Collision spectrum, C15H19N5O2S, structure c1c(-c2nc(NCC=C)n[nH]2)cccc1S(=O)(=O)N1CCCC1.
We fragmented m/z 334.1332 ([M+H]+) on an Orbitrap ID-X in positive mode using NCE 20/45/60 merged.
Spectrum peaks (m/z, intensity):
# Big peaks (above 30% of base peak)
70.0648 [C4H8N+], 199.0976 [C11H11N4+], 200.1054 [C11H12N4+], 334.1327 [C15H20N5O2S+]
# Mid-size peaks (5-30%)
103.0412, 104.0491, 118.0521, 158.0583 [C8H6N4+], 159.0661 [C8H7N4+], 160.0739 [C8H8N4+], 172.0867, 232.0954
